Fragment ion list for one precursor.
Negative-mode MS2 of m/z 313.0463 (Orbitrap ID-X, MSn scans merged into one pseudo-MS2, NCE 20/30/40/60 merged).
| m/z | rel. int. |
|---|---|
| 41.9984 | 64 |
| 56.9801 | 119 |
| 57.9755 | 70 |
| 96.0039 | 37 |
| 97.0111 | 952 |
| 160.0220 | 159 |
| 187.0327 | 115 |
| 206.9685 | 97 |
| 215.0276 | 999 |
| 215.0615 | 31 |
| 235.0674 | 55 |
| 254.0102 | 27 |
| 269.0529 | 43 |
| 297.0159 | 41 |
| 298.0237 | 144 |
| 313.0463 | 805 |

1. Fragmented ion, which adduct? [M-H]-
2. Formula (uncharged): C16H14N2OS2
3. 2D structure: Cc1ccc(C(=O)NCc2cncc(-c3cccs3)c2)s1
